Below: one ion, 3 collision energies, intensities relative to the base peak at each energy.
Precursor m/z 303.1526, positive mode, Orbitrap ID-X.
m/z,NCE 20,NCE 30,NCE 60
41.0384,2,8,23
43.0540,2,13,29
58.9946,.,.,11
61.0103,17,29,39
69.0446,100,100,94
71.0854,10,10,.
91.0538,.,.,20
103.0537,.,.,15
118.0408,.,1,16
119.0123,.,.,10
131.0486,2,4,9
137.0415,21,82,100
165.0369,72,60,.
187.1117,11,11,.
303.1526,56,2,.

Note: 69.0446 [C3H5N2+] is the top peak at low CE, replaced by 137.0415 [C8H9S+] once the energy is high.
1. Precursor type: [M+H]+
2. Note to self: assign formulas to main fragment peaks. 187.1117 C13H15O+, 165.0369 C9H9OS+, 137.0415 C8H9S+, 118.0408 C8H6O+, 103.0537 C8H7+, 91.0538 C7H7+, 69.0446 C3H5N2+, 43.0540 C3H7+
3. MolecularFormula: C17H22N2OS
4. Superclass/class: Benzenoids / Phenol ethers
5. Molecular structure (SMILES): CCCCCOc1ccccc1C(=CSC)n1ccnc1
6. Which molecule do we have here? Neticonazole
